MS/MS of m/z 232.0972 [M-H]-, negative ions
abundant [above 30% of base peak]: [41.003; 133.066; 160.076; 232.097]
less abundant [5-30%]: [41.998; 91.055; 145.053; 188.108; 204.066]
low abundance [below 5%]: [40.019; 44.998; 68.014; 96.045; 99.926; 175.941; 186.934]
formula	C13H15NO3
fragments	160.076 C10H10NO-; 91.055 C7H7-; 41.003 C2HO-
diagnostic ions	41.998 = cyanate
groups	carboxylic acid, amide, benzene ring
smiles	Cc1cccc(C(=O)NC2(C(=O)O)CCC2)c1
instrument	Orbitrap ID-X, MSn scans merged into one pseudo-MS2
collision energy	merged NCE 20/30/40/60
